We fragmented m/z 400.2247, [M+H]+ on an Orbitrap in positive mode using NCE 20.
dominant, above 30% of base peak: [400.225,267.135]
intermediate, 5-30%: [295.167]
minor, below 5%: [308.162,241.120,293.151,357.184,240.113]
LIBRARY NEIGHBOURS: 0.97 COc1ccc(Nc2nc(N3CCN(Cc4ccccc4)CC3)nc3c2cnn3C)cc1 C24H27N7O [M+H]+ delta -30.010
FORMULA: C23H25N7
FRAGMENTS: 295.167 C16H19N6+, 267.135 C14H15N6+
SMILES: Cn1ncc2c(Nc3ccccc3)nc(N3CCN(Cc4ccccc4)CC3)nc21
